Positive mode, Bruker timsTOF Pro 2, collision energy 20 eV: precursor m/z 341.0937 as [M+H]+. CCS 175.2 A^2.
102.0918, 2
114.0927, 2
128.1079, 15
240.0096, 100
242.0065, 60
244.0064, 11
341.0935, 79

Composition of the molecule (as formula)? C15H18Cl2N4O
Going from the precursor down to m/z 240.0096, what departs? C5H11NO
What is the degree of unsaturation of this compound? 8
SMILES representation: C1CN(CCNc2cnc3cc(Cl)c(Cl)cc3n2)CCCO1
Common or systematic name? 6,7-dichloro-N-[2-(1,4-oxazepan-4-yl)ethyl]quinoxalin-2-amine
